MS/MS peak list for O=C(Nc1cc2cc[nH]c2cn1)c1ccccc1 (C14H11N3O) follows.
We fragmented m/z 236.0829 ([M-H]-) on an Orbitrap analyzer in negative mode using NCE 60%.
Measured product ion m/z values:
Peak m/z | 158.0354 | 130.0406 | 41.9982 | 115.0298 | 131.0485
RA | 100 | 28 | 22 | 19 | 17
label | C8H4N3O- | C7H4N3- | CNO- | C7H3N2- | C7H5N3-
